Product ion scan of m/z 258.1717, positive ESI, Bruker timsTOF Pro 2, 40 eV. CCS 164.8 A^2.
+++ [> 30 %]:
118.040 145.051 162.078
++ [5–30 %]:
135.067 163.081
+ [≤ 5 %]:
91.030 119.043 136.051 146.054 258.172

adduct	[M+H]+
neutral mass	257.1640
formula	C14H19N5
precursor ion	C14H20N5+
fragments	162.078 C7H8N5+, 145.051 C7H5N4+
rdbe	8
groups	pyridine, pyrimidine
smiles	CC1CCC(Nc2ncnc3nc(N)ccc23)CC1
